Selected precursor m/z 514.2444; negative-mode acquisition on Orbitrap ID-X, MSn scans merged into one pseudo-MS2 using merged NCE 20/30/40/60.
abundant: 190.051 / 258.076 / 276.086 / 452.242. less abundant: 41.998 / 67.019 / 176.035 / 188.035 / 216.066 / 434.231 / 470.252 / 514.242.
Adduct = [M-H]-
Candidate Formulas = C28H37NO8 (-0.5 ppm), C19H39F2N7O3S2 (-1.4 ppm), C21H43ClN3O7P (-2.0 ppm), C23H46ClNO5S2 (+2.1 ppm); 102 CHNOPSFCl formulas within 5 ppm
Formula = C28H37NO8
Diagnostic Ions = 41.998 = cyanate
Class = Carboxylic acids and derivatives / Amino acids, peptides, and analogues
Smiles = CC1(CCC=C(C)CCC=C(C)C)Oc2c(c(O)cc3c2CN(C(CCC(=O)O)C(=O)O)C3=O)CC1O
